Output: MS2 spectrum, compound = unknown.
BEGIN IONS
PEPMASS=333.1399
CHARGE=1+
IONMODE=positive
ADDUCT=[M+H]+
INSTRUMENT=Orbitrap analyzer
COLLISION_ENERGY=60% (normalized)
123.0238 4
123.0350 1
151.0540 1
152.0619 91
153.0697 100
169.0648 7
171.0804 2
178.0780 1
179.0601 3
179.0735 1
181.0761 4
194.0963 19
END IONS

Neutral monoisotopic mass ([M+H]+): 333.1399 - 1.0073 = 332.1326 Da
Only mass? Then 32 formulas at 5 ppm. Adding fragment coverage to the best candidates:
C21H17FN2O +0.4 ppm, 100%
C11H15F3N8O +1.6 ppm, 100%
C18H18F2N2O2 -3.0 ppm, 100%
C24H16N2 +3.8 ppm, 94%
No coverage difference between C21H17FN2O and C11H15F3N8O was observed; formula = C21H17FN2O (+0.4 ppm, RDBE 14).
Formulas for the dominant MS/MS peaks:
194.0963 C14H12N+, loss of C7H6FNO
153.0697 C12H9+, loss of C9H9FN2O
152.0619 C12H8+, loss of C9H10FN2O
123.0238 C7H4FO+, loss of C14H14N2
Substructure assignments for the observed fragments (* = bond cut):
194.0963 *N=C(C)c1ccc(-c2ccccc2)cc1
153.0697 *c1ccc(-c2ccccc2)cc1
152.0619 *c1ccc(-c2ccccc2)cc1
123.0238 *C(=O)c1cccc(F)c1
ID: CC(=NNC(=O)c1cccc(F)c1)c1ccc(-c2ccccc2)cc1  FORMULA: C21H17FN2O
Isomers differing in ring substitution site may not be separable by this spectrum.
